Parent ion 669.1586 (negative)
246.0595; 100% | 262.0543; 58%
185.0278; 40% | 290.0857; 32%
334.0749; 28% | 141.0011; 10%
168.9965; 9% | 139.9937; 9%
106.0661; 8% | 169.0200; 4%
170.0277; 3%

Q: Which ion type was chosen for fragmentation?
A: [2M-H]-
Q: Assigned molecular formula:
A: C16H17NO5S
Q: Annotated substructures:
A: carboxylic acid, aniline nitrogen, sulfonamide, benzene ring
Q: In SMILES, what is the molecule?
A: CCOc1ccc(S(=O)(=O)Nc2ccc(C)cc2)cc1C(=O)O
Q: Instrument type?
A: Bruker timsTOF Pro 2
Q: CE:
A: 40 eV
Q: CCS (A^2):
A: 242.3
